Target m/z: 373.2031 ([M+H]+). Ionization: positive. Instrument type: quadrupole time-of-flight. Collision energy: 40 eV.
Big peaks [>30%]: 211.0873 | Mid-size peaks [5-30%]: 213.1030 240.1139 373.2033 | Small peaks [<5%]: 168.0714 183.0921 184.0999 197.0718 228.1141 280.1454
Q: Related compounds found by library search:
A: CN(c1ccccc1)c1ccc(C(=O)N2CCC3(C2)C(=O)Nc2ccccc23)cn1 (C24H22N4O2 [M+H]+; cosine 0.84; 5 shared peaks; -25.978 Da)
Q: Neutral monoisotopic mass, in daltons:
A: 372.1950
Q: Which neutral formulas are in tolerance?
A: C23H24N4O (+2.2 ppm), C15H28N6O3S (+3.9 ppm), C12H26F2N6O5 (+6.8 ppm); 59 CHNOPSFCl formulas within 10 ppm
Q: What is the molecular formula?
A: C23H24N4O
Q: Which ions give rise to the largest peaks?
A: 280.1454 C17H18N3O+; 240.1139 C14H14N3O+; 213.1030 C13H13N2O+; 211.0873 C13H11N2O+; 183.0921 C12H11N2+
Q: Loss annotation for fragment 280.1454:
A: C6H7N
Q: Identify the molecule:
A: N-methyl-N-phenyl-5-[3-(phenylamino)pyrrolidine-1-carbonyl]pyridin-2-amine
Q: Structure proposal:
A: CN(c1ccccc1)c1ccc(C(=O)N2CCC(Nc3ccccc3)C2)cn1
